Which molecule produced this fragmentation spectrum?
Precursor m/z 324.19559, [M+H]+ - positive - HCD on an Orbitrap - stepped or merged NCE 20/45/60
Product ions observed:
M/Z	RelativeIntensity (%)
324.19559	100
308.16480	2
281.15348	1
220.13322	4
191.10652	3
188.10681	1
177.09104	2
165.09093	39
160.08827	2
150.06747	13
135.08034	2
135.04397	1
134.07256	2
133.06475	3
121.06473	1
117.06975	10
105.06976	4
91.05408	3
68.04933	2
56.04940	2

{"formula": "C21H25NO2", "smiles": "COc1cc2c(cc1OC)C1CC(c3ccccc3)CCN1CC2"}
